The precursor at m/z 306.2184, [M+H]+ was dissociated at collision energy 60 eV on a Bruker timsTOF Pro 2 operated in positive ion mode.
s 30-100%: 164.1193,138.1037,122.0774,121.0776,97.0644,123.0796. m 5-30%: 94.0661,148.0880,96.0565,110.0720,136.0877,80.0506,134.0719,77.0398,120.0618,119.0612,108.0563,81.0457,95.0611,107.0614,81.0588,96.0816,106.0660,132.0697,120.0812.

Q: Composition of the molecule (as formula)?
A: C17H27N3O2
Q: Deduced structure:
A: Cc1c(C2CC2)n[nH]c1NC(=O)C(C)OC1CCCC(C)C1
